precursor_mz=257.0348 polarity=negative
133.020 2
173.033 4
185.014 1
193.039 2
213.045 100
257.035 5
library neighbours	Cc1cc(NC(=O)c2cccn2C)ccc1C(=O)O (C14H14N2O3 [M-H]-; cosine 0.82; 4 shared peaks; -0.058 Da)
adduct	[M-H]-
neutral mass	258.0428
formula	C8H7F5N2O2
precursor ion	C8H6F5N2O2-
fragments	213.045 C7H6F5N2-; 173.033 C7H4F3N2-
neutral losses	CO2 (carbon dioxide) to 213.045
name	5-(difluoromethyl)-1-ethyl-3-(trifluoromethyl)-1H-pyrazole-4-carboxylic acid
smiles	CCn1nc(C(F)(F)F)c(C(=O)O)c1C(F)F
instrument	Orbitrap ID-X
collision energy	20% (normalized)
